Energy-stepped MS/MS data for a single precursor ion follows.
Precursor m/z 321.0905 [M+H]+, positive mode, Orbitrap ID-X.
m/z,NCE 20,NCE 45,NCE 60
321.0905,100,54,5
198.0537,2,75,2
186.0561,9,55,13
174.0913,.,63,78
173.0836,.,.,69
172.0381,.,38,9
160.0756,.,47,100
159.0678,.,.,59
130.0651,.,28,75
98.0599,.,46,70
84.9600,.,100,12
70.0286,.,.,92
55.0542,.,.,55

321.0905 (C15H17N2O4S+) rules the low-energy spectrum, and 160.0756 (C10H10NO+) rules the high-energy one.
Annotate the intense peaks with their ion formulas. 186.0561 C11H8NO2+; 160.0756 C10H10NO+; 159.0678 C10H9NO+; 130.0651 C9H8N+; 98.0599 C5H8NO+; 70.0286 C3H4NO+; 55.0542 C4H7+
Which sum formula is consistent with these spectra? C15H16N2O4S
Assigned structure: COc1cc(C(=O)N2CCS(=O)(=O)CC2)c2ccccc2n1
